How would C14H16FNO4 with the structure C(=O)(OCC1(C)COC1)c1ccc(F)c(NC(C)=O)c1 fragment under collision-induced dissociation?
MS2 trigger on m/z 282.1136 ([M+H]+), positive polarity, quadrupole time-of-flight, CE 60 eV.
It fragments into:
s (above 30% of base peak) at m/z 110.040 90.034.
m (5-30%) at m/z 138.036 83.029.
w (below 5%) at m/z 112.056 95.029 92.050 63.024.
